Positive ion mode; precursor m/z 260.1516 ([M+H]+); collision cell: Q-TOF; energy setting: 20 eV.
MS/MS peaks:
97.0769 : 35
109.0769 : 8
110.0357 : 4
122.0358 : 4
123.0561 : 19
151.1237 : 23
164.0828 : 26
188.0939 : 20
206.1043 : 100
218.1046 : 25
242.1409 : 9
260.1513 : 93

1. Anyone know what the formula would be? C13H17N5O
2. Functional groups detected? amide; pyrazole
3. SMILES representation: c1(NC(=O)c2cc(C)nn2C)ccnn1CC1CC1
